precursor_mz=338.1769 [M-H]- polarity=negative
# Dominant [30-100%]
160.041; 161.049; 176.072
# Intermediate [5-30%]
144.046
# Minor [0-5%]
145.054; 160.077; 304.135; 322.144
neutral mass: 339.1834
candidate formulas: C21H25NO3 (+2.2 ppm), C19H22FN5 (-5.2 ppm), C10H25N7O6 (-7.2 ppm), C14H30FN3OS2 (+8.1 ppm), C19H24F3NO (+9.4 ppm); 31 CHNOPSFCl formulas within 10 ppm
formula: C21H25NO3
precursor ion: C21H24NO3-
fragments: 304.135 C20H18NO2-, 176.072 C10H10NO2-, 161.049 C9H7NO2-, 160.041 C9H6NO2-, 144.046 C9H6NO-
smiles: CC(C)c1ccc(O)c(NC(=O)c2cccc(C3CCCOC3)c2)c1
name: N-[2-hydroxy-5-(propan-2-yl)phenyl]-3-(oxan-3-yl)benzamide
instrument: Bruker timsTOF Pro 2
collision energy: 60 eV
ccs: 195.9
